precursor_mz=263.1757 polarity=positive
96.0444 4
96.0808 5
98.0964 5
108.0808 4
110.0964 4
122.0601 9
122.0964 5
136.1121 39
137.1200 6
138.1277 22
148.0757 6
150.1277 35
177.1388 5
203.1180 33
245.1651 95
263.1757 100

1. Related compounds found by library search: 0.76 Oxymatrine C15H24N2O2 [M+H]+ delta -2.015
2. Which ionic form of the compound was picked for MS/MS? [M+H]+
3. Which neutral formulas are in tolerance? C15H22N2O2 (+1.1 ppm), C8H22N8S (-1.5 ppm), C10H23ClN6 (+4.4 ppm); 4 CHNOPSFCl formulas within 5 ppm
4. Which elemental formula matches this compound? C15H22N2O2
5. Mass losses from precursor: H2O (water) to 245.1651
6. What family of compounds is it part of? Alkaloids and derivatives > Lupin alkaloids > Matrine alkaloids
7. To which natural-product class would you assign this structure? Alkaloids; Lysine alkaloids; Quinolizidine alkaloids
8. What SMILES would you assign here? O=C1C=CCC2C3CCC[N+]4([O-])CCCC(CN12)C34
9. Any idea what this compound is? Oxysophocarpine
10. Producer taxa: Sophora flavescens, Sophora tonkinensis and others
11. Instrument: Orbitrap ID-X, MSn scans merged into one pseudo-MS2
12. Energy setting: stepped or merged NCE 20/40/45/60
